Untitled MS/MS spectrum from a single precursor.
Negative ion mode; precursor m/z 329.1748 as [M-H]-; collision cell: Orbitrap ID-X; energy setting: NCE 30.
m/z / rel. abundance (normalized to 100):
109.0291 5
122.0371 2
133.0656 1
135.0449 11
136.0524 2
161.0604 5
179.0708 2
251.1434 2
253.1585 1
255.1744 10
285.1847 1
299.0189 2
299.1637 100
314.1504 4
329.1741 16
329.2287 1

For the [M-H]- case the neutral comes to 329.1748 + 1.0073 = 330.1821 Da.
15 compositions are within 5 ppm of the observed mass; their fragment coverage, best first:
C14H27N4O3P 0.0 ppm, 99%
C13H23FN6O3 +1.5 ppm, 99%
C20H26O4 -3.1 ppm, 99%
C15H27ClN4O2 -0.5 ppm, 96%
Coverage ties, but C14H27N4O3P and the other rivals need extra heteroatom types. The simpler C20H26O4 is right (-3.1 ppm; RDBE 8).
Key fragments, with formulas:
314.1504 C19H22O4-, loss of a methyl radical (CH3)
299.1637 C19H23O3-, loss of formaldehyde (CH2O)
255.1744 C18H23O-, loss of C2H2O3
161.0604 C10H9O2-, loss of C10H16O2
135.0449 C8H7O2-, loss of C12H18O2
109.0291 C6H5O2-, loss of C14H20O2
This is 1-(4-hydroxy-3-methoxyphenyl)-7-phenylheptane-3,5-diol (C20H26O4): COc1cc(CCC(O)CC(O)CCc2ccccc2)ccc1O
To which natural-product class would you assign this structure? Shikimates and Phenylpropanoids; Diarylheptanoids
